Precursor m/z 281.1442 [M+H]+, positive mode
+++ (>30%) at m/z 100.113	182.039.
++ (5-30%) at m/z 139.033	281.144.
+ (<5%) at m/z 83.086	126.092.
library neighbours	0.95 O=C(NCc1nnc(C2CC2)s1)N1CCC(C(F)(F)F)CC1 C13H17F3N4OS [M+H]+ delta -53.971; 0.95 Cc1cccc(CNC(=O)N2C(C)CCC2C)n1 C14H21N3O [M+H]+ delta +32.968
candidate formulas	C10H21FN4O2S (0.0 ppm), C13H26ClO2P (+3.7 ppm), C13H20N4OS (+4.1 ppm), C11H22FN2O3P (+6.1 ppm), C17H22ClF (-8.9 ppm); 19 CHNOPSFCl formulas within 10 ppm
formula	C13H20N4OS
fragments	182.039 C7H8N3OS+, 139.033 C6H7N2S+, 126.092 C7H12NO+, 100.113 C6H14N+
rdbe	6
smiles	s1c(CNC(=O)N2CC(C)(CC)C2)nnc1C1CC1
instrument	Bruker timsTOF Pro 2
collision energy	20 eV
